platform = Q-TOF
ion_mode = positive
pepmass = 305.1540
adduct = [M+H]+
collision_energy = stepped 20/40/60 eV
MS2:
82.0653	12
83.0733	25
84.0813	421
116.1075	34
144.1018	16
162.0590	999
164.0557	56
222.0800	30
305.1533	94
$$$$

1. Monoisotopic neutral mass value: 304.1457
2. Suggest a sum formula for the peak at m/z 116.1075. C6H14NO+
3. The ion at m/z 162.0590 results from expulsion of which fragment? C7H13NO2
4. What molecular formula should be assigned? C13H24N2O4S
5. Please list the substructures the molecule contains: amide; sulfonamide; piperidine; morpholine
6. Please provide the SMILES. CCC1CN(C(=O)C2CCCCN2S(C)(=O)=O)CCO1
